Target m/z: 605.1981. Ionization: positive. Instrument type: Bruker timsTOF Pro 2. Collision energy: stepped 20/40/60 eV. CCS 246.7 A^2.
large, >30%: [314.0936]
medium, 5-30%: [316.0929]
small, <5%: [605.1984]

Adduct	[2M+Na]+
Formula	C14H17N3O2S
Precursor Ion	C28H34N6NaO4S2+
